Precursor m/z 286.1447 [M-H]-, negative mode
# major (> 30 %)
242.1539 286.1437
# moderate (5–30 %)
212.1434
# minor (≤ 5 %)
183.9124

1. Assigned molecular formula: C17H21NO3
2. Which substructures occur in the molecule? carboxylic acid; benzene ring; indole
3. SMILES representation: CCc1cccc2c3c([nH]c12)C(CC)(CC(=O)O)OCC3
4. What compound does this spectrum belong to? etodolac
5. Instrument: Orbitrap ID-X
6. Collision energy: NCE 20%
